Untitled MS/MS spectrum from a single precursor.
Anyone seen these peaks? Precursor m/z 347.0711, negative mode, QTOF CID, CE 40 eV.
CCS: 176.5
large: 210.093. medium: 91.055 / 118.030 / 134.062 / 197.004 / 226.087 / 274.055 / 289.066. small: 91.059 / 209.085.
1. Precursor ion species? [M-H]-
2. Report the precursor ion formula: C16H15N2O5S-
3. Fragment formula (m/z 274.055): C14H12NO3S-
4. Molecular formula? C16H16N2O5S
5. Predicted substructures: carboxylic acid, amide, sulfonamide, benzene ring
6. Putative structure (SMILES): Cc1ccccc1C(=O)Nc1cccc(S(=O)(=O)NCC(=O)O)c1
